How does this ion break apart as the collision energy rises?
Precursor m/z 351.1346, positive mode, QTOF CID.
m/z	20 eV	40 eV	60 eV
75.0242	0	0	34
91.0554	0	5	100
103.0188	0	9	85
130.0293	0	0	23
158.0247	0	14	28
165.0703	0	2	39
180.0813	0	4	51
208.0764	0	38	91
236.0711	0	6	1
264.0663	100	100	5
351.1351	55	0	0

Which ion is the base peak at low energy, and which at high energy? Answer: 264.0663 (C16H10NO3+) and 91.0554 (C7H7+), respectively.
Question: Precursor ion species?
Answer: [M+H]+
Question: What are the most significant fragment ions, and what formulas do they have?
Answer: 264.0663 C16H10NO3+; 208.0764 C14H10NO+; 180.0813 C13H10N+; 158.0247 C9H4NO2+; 130.0293 C8H4NO+; 103.0188 C7H3O+; 91.0554 C7H7+; 75.0242 C6H3+
Question: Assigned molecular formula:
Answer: C20H18N2O4
Question: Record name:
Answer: 2-benzyl-5-(morpholine-4-carbonyl)-2,3-dihydro-1H-isoindole-1,3-dione
Question: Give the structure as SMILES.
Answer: O=C(c1ccc2c(c1)C(=O)N(Cc1ccccc1)C2=O)N1CCOCC1
